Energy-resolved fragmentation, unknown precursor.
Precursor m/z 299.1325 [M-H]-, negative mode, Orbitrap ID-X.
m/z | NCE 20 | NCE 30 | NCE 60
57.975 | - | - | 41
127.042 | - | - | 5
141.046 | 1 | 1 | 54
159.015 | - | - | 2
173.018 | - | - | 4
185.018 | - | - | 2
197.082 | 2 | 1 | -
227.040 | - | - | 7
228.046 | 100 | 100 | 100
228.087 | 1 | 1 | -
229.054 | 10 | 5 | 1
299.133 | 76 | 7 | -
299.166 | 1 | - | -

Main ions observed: 228.046 C11H8N4S-. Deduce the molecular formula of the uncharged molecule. C16H20N4S. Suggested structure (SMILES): CC(C)CCSc1nnc(-c2c[nH]c3ccccc23)n1C.
